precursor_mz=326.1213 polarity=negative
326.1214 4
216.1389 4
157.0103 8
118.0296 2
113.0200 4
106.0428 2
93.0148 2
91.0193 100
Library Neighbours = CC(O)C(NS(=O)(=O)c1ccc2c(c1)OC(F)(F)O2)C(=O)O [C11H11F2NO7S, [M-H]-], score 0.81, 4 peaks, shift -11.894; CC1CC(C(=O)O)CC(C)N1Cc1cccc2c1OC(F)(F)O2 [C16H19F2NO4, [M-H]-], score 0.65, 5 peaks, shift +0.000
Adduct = [M-H]-
Neutral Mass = 327.1282
Candidate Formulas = C16H19F2NO4 (+1.1 ppm), C16H23Cl2N3 (+5.1 ppm), C7H18F5N7S (+6.5 ppm); 46 CHNOPSFCl formulas within 10 ppm
Formula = C16H19F2NO4
Fragments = 157.0103 C7H3F2O2-; 113.0200 C6H3F2-; 91.0193 C6H3O-
Groups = carboxylic acid, tertiary amine, benzene ring, piperidine
Smiles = CC1CCC(C(=O)O)C(C)N1Cc1cccc2c1OC(F)(F)O2
Instrument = Bruker timsTOF Pro 2
Collision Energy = 40 eV
Ccs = 176.3
